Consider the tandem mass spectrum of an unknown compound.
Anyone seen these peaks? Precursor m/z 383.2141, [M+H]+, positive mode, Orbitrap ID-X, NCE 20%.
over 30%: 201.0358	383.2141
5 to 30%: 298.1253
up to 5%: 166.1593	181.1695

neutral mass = 382.2068
fragments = 298.1253 C15H18F2NO3+, 201.0358 C9H7F2O3+, 181.1695 C11H21N2+, 166.1593 C11H20N+
formula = C20H28F2N2O3
smiles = c1(CNC2CCC(N3CCCCC3)CC2)cc2c(cc1OC(F)F)OCO2
